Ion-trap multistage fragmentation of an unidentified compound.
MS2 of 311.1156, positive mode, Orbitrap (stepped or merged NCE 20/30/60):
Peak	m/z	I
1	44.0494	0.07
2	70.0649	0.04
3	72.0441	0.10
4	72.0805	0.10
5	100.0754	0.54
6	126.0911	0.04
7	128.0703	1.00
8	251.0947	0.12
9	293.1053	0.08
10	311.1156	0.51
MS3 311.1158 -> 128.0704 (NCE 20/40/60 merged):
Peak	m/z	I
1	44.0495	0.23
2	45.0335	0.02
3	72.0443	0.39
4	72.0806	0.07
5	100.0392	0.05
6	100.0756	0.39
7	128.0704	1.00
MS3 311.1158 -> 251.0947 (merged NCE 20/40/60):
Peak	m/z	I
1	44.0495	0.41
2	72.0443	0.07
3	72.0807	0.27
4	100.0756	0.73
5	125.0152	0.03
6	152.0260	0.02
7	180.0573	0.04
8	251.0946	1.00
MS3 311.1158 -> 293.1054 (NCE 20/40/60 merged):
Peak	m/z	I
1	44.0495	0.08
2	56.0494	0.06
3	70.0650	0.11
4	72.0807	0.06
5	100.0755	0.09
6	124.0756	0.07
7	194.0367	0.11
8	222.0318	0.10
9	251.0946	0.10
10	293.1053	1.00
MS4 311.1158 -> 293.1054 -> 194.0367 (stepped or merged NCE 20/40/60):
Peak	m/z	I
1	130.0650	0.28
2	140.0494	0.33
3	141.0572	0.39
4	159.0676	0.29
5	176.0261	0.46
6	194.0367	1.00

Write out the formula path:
C15H20ClN2O3+ -(C9H10ClNO)-> C6H10NO2+
C15H20ClN2O3+ -(C2H4O2)-> C13H16ClN2O+
C15H20ClN2O3+ -(H2O)-> C15H18ClN2O2+ -(C5H9NO)-> C10H9ClNO+
1. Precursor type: [M+H]+
2. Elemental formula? C15H19ClN2O3
3. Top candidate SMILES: CCN1CCOC(CC(=O)Nc2ccc(C)c(Cl)c2)C1=O
